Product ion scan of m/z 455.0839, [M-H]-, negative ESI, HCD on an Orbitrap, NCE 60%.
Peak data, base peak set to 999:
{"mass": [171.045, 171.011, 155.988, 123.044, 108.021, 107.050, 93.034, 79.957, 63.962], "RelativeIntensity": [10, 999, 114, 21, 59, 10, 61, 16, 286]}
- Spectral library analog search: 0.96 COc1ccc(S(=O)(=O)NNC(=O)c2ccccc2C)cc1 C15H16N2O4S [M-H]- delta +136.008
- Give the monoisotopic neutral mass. 456.0911
- Which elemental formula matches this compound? C23H21ClN2O4S
- What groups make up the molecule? amide; methoxy; aniline nitrogen; sulfonamide; benzene ring; aryl chloride
- Elucidated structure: COc1ccc(S(=O)(=O)N2CCCc3cc(NC(=O)c4ccccc4Cl)ccc32)cc1
- Identity: 2-chloro-N-[1-(4-methoxybenzenesulfonyl)-1,2,3,4-tetrahydroquinolin-6-yl]benzamide
